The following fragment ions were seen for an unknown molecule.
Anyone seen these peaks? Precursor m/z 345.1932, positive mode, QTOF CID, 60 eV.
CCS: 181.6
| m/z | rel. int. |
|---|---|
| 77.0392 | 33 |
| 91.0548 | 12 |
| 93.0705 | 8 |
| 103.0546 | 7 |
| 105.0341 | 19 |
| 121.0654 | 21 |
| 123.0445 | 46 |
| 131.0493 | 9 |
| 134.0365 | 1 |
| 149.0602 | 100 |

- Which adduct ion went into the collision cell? [M+H]+
- Give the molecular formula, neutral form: C18H24N4O3
- Please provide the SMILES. Cn1cnnc1CC1(O)CCCN(Cc2ccc3c(c2)OCCO3)C1
